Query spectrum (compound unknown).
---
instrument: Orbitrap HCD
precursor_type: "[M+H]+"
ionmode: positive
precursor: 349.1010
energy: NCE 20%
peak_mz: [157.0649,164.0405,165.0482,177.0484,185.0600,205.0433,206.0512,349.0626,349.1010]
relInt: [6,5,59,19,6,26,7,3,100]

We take [M+H]+, so the intact neutral weighs 349.1010 - 1.0073 = 348.0937 Da.
The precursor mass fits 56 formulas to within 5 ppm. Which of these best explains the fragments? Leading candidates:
C20H16N2O2S +1.4 ppm, 100%
C12H12N8O5 +1.9 ppm, 100%
C17H17FN2O3S -1.9 ppm, 100%
C19H18ClFO3 +2.5 ppm, 100%
On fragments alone C20H16N2O2S and C12H12N8O5 are a draw. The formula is C20H16N2O2S (+1.4 ppm, RDBE 14).
Candidate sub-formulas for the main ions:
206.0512 C10H10N2OS+, loss of C10H7O
205.0433 C10H9N2OS+, loss of C10H8O
185.0600 C12H9O2+, loss of C8H8N2S
177.0484 C9H9N2S+, loss of C11H8O2
165.0482 C8H9N2S+, loss of C12H8O2
164.0405 C8H8N2S+, loss of C12H9O2
157.0649 C11H9O+, loss of C9H8N2OS
Identified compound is N-(4-methylbenzo[d]thiazol-2-yl)-2-(naphthalen-2-yloxy)acetamide; C20H16N2O2S; Cc1cccc2sc(NC(=O)COc3ccc4ccccc4c3)nc12
